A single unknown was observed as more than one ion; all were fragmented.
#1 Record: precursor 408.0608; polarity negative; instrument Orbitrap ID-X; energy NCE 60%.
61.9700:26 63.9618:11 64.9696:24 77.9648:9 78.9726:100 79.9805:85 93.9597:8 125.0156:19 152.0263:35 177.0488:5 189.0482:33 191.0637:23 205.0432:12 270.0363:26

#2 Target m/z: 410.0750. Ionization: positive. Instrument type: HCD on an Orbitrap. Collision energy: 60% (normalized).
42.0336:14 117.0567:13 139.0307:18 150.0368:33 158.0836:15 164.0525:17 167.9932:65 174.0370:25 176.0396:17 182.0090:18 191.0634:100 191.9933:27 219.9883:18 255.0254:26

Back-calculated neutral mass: 409.0681 from 408.0608 as [M-H]-, 409.0677 from 410.0750 as [M+H]+.
formula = C18H20ClN3O2S2
fragments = from the [M+H]+ precursor, 255.0254 C10H11N2O2S2+; 191.0634 C10H11N2S+; 174.0370 C10H8NS+; 167.9932 C7H6NS2+; 139.0307 C8H8Cl+
smiles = Cc1cc(-c2c(C)sc(C)c2S(=O)(=O)NCCc2ccc(Cl)cc2)n[nH]1
name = N-[2-(4-CHLOROPHENYL)ETHYL]-2,5-DIMETHYL-4-(3-METHYL-1H-PYRAZOL-5-YL)THIOPHENE-3-SULFONAMIDE
